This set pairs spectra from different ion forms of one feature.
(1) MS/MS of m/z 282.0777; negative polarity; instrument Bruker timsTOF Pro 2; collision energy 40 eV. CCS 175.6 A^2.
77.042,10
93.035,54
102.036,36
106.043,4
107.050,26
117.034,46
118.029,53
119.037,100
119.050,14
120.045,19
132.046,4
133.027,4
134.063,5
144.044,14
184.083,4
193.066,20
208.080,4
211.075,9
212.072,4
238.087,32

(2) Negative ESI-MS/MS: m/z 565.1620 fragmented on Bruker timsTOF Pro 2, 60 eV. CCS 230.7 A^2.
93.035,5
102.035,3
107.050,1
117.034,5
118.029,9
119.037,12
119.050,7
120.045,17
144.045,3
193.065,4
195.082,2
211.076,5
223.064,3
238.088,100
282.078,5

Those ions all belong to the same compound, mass 283.0850 from 282.0777 as [M-H]-; 283.0846 from 565.1620 as [2M-H]-.
1. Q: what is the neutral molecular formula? C16H13NO4
2. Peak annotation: from the [M-H]- precursor, 238.087 C15H12NO2-; 118.029 C7H4NO-; 117.034 C8H5O-; 102.036 C7H4N-; 93.035 C6H5O-
3. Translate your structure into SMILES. O=C(O)c1cccc(C(=O)NC2COc3ccccc32)c1
4. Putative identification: 3-[(2,3-dihydro-1-benzofuran-3-yl)carbamoyl]benzoic acid
